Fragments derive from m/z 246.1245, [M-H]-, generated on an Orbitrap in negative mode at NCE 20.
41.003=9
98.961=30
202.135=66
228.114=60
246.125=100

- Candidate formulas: C13H17N3O2 (-1.2 ppm), C8H18ClN7 (+2.2 ppm), C8H17F4N3O (+4.1 ppm)
- Which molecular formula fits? C13H17N3O2
- Assign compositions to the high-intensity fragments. 228.114 C13H14N3O-, 202.135 C12H16N3-, 41.003 C2HO-
- Name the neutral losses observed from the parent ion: H2O (water) to 228.114; CO2 (carbon dioxide) to 202.135
- Exam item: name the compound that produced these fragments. 3-{tetramethyl-1H-pyrazolo[3,4-b]pyridin-5-yl}propanoic acid
- SMILES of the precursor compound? C(CC(=O)O)c1c(C)nc2c(c(C)nn2C)c1C
